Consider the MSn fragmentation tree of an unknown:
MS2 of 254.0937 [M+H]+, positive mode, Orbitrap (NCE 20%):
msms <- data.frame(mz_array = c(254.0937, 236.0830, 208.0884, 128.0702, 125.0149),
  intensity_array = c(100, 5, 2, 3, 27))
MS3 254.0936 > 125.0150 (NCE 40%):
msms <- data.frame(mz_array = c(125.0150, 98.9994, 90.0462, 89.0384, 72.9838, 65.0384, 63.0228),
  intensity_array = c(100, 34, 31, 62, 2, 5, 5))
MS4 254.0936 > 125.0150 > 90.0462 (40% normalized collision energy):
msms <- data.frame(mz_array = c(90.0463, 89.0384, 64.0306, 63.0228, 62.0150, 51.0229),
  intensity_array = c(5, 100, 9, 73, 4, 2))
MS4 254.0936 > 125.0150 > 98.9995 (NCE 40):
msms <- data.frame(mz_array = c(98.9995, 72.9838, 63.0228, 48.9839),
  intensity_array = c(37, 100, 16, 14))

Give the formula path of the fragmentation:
C13H17ClNO2+ -(C6H11NO2)-> C7H6Cl+ -(Cl)-> C7H6+
C13H17ClNO2+ -(C6H11NO2)-> C7H6Cl+ -(C2H2)-> C5H4Cl+
- what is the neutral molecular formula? C13H16ClNO2
- Canonical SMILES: O=C(O)C1CCCN(Cc2ccccc2Cl)C1
